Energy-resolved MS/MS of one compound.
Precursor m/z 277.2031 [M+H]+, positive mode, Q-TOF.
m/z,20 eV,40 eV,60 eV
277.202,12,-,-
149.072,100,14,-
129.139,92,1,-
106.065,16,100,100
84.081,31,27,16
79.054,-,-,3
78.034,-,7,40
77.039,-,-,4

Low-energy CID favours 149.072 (C8H9N2O+), whereas high-energy CID favours 106.065 (C7H8N+).
- Major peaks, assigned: 149.072 C8H9N2O+; 129.139 C7H17N2+; 106.065 C7H8N+; 84.081 C5H10N+; 78.034 C5H4N+
- Molecular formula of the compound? C15H24N4O
- Compound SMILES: CC(NC(=O)N1CCCC(N(C)C)C1)c1ccccn1
